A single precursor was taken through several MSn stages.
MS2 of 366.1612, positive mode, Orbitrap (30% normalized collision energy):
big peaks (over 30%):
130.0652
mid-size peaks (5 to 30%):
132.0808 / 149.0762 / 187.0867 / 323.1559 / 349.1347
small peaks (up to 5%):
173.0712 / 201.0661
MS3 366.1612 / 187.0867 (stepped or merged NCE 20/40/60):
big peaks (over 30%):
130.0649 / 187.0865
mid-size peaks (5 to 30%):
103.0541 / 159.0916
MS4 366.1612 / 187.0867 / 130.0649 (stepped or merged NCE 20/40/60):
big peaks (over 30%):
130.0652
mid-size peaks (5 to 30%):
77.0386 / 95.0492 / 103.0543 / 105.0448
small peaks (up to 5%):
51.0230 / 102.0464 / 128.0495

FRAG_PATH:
C21H21FN3O2+, minus C10H10FNO gives C11H11N2O+, minus C2H3NO gives C9H8N+
adduct: [M+H]+
formula: C21H20FN3O2
smiles: NC(=O)c1cn(CC(=O)N2CCCC2c2ccc(F)cc2)c2ccccc12
name: 1-{2-[2-(4-fluorophenyl)pyrrolidin-1-yl]-2-oxoethyl}-1H-indole-3-carboxamide
